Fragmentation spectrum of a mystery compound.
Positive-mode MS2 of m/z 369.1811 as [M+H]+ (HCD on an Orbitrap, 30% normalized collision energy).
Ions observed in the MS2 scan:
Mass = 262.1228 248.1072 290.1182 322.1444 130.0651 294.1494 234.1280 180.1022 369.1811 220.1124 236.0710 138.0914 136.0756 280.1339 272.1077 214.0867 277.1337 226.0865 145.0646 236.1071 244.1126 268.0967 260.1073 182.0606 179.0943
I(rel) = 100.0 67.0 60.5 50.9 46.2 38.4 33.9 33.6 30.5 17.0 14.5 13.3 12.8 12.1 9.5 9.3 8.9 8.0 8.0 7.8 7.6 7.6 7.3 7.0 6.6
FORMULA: C21H24N2O4
CLASS: Alkaloids and derivatives > Vobasan alkaloids
SMILES: C[N+]1([O-])CC(=CC)C2CC(=O)c3[nH]c4ccccc4c3CC1C2C(=O)OC
